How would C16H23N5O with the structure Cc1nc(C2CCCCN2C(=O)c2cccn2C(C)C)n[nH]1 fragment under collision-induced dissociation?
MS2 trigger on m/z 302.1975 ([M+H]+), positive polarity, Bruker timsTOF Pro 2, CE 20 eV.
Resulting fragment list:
LARGE: 136.0765 [C8H10NO+], 193.1091 [C9H13N4O+]
MEDIUM: 94.0295 [C5H4NO+], 302.1985 [C16H24N5O+]
Ion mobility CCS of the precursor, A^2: 170.7
